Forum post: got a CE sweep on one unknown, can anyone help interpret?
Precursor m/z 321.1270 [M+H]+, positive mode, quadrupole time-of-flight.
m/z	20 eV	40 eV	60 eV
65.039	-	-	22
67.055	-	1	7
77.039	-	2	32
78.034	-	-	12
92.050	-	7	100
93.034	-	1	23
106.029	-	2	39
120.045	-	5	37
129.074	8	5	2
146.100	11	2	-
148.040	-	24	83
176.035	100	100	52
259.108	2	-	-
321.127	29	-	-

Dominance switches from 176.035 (C9H6NO3+) to 92.050 (C6H6N+) across the collision energy range.
For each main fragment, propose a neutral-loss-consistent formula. 176.035 C9H6NO3+; 148.040 C8H6NO2+; 146.100 C7H16NS+; 120.045 C7H6NO+; 106.029 C6H4NO+; 93.034 C6H5O+; 92.050 C6H6N+; 78.034 C5H4N+
MolecularFormula: C16H20N2O3S
SMILES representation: CCSC1CCCC1NC(=O)c1cccc2c1NC(=O)CO2
